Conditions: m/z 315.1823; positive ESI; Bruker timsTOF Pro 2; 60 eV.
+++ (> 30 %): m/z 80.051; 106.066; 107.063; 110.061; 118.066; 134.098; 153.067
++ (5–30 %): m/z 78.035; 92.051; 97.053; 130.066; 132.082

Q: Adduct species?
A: [M+H]+
Q: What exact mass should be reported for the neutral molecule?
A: 314.1743
Q: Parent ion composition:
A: C17H23N4O2+
Q: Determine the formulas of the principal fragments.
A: 153.067 C7H9N2O2+, 134.098 C9H12N+, 118.066 C8H8N+, 110.061 C6H8NO+, 107.063 C6H7N2+
Q: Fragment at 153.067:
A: C7H9N2O2+
Q: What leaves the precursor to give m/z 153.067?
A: C10H14N2
Q: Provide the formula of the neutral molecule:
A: C17H22N4O2
Q: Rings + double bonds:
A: 9
Q: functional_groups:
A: urea, pyridine
Q: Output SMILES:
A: Cc1cc(CCNC(=O)N2CC(C)(C)C2c2cccnc2)on1
Q: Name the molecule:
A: 3,3-dimethyl-N-[2-(3-methyl-1,2-oxazol-5-yl)ethyl]-2-(pyridin-3-yl)azetidine-1-carboxamide
